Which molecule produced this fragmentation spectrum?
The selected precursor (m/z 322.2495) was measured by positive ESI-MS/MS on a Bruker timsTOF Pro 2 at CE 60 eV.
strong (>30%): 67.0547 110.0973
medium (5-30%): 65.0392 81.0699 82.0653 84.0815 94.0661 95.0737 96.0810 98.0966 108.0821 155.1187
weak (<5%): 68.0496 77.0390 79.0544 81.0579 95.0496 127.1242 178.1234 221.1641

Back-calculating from [M+H]+, 322.2495 - 1.0073 yields a neutral mass of 321.2422 Da.
Searched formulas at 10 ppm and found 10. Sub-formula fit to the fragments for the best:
C11H31N9S -0.3 ppm, 85%
C18H31N3O2 +1.9 ppm, 100%
C11H28FN9O +6.7 ppm, 86%
C13H29F2N7 -9.4 ppm, 86%
C16H30F3N3 +9.5 ppm, 80%
Best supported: C18H31N3O2, mass error +1.9 ppm, RDBE 5.
Taking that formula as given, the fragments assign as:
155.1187 C8H15N2O+, loss of C10H17NO
110.0973 C7H12N+, loss of C11H20N2O2
96.0810 C6H10N+, loss of C12H22N2O2
94.0661 C6H8N+, loss of C12H24N2O2
84.0815 C5H10N+, loss of C13H22N2O2; tetrahydropyridinium (piperidine type)
82.0653 C5H8N+, loss of C13H24N2O2
67.0547 C5H7+, loss of C13H25N3O2
Fragment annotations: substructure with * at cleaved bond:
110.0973 *CC1CCN(C*)CC1
84.0815 *C1CCN(*)CC1
82.0653 *C1CCN(*)CC1
67.0547 *C1CC=CC1
The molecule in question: N-({1-[(tert-butylcarbamoyl)methyl]piperidin-4-yl}methyl)cyclopent-3-ene-1-carboxamide (C18H31N3O2), SMILES CC(C)(C)NC(=O)CN1CCC(CNC(=O)C2CC=CC2)CC1.
